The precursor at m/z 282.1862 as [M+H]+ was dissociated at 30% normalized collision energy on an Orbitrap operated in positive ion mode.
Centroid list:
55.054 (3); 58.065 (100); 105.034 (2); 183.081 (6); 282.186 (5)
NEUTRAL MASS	281.1780
CANDIDATE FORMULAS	C11H25ClFN5 (+2.4 ppm), C9H24FN7S (-3.1 ppm), C19H23NO (+3.4 ppm); 6 CHNOPSFCl formulas within 5 ppm
FORMULA	C19H23NO
CLASS	Benzene and substituted derivatives / Diphenylmethanes
GROUPS	tertiary amine, benzene ring
NAME	Blarcamesine
SMILES	CN(C)CC1CCOC1(c1ccccc1)c1ccccc1
